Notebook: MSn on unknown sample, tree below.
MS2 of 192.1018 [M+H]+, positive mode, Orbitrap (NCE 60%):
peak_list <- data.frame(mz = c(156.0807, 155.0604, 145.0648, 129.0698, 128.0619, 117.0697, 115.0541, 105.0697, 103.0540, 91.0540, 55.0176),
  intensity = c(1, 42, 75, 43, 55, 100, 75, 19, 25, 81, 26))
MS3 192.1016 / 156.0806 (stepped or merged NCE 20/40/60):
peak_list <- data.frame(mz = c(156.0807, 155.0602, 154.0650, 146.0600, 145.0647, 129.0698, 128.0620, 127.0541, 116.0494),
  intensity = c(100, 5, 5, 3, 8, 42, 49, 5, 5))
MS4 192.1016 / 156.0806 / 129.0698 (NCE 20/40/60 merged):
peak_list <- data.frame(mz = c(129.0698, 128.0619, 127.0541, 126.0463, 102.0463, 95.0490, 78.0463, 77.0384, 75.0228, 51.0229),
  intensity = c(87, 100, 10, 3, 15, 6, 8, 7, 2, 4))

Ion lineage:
C11H14NO2+, minus H4O2 gives C11H10N+, minus CHN gives C10H9+
{"formula": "C11H13NO2", "smiles": "O=C(O)C1CNCC1c1ccccc1"}
